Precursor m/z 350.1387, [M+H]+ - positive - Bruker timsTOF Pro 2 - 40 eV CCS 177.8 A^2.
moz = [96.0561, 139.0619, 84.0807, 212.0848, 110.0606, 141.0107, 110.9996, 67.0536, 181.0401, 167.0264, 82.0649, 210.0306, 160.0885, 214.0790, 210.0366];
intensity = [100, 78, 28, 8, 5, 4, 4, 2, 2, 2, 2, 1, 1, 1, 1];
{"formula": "C16H20ClN5O2", "fragments": "139.0619 C5H7N4O+, 96.0561 C4H6N3+, 84.0807 C5H10N+", "smiles": "Cn1ncnc1CNC(=O)N1CCC(Oc2ccccc2Cl)CC1"}
